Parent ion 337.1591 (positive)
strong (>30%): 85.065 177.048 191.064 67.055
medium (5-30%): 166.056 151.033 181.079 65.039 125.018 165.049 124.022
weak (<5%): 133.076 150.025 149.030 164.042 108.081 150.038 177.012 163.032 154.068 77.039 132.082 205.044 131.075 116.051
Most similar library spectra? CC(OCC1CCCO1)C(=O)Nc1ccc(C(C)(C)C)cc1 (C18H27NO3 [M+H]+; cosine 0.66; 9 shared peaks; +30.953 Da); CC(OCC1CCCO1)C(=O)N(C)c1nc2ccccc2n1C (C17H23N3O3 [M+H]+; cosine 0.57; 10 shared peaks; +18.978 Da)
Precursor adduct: [M+H]+
Monoisotopic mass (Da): 336.1508
Possible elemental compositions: C14H23ClF2N4O (-3.0 ppm), C17H24N2O3S (+3.2 ppm), C9H20F4N6O3 (-4.4 ppm), C19H25ClO3 (+7.7 ppm), C8H23F2N6O4P (+9.5 ppm); 49 CHNOPSFCl formulas within 10 ppm
Top-ranked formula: C17H24N2O3S
Degree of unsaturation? 7
Suggested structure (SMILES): CC(C)(C)c1cc(NC(=O)C(C)OCC2CCCO2)c(C#N)s1
Instrument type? Bruker timsTOF Pro 2
Collision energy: 60 eV
